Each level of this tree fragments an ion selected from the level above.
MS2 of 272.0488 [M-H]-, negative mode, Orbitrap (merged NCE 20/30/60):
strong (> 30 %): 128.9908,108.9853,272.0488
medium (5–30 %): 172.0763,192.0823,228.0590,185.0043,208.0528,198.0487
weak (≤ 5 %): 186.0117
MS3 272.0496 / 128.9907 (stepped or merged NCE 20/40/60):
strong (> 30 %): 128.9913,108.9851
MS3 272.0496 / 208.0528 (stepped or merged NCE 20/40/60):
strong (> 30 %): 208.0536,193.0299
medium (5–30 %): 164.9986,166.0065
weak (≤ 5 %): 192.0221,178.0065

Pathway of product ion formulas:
C12H12ClFNO3-, minus C6H9NO3 gives C6H3ClF-
C12H12ClFNO3-, minus CHFO2 gives C11H11ClNO-
1. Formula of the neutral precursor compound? C12H13ClFNO3
2. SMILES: CCC(C(=O)O)N(C)C(=O)c1ccc(Cl)c(F)c1
3. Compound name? 2-[1-(4-chloro-3-fluorophenyl)-N-methylformamido]butanoic acid
